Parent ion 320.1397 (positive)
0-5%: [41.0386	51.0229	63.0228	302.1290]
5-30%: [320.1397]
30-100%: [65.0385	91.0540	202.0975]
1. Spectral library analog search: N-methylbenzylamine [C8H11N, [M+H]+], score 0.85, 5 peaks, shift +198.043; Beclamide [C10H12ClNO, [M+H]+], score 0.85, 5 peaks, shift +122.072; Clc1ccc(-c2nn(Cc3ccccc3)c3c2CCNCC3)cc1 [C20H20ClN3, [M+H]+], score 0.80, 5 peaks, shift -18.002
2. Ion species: [M+H]+
3. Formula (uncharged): C19H17N3O2
4. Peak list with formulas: 202.0975 C11H12N3O+, 91.0540 C7H7+
5. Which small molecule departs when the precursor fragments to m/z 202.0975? C8H6O
6. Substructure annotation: amide; benzene ring; pyrimidine
7. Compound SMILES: c1ccccc1COc1cc(NC(=O)Cc2ccccc2)ncn1
8. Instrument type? Orbitrap ID-X, MSn scans merged into one pseudo-MS2
9. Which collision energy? stepped or merged NCE 20/30/40/60
